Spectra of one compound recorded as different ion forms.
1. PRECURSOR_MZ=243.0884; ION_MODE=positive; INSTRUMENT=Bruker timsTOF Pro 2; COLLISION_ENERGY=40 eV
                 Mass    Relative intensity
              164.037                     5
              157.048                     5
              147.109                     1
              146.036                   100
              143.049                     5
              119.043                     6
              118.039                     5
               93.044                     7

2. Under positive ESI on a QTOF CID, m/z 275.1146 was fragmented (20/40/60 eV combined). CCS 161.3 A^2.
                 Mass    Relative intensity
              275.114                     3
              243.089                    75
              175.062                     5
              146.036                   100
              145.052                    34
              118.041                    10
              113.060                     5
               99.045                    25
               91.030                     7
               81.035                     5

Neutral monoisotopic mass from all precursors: 274.1073 from 243.0884 as [M+H-CH3OH]+, 274.1073 from 275.1146 as [M+H]+.
Question: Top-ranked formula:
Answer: C13H14N4O3
Question: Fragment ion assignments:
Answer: from the [M+H]+ precursor, 243.089 C12H11N4O2+, 146.036 C7H4N3O+, 145.052 C7H5N4+, 118.041 C6H4N3+, 99.045 C5H7O2+
Question: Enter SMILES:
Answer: COC(=O)C1(CNC(=O)c2cc3ncccn3n2)CC1
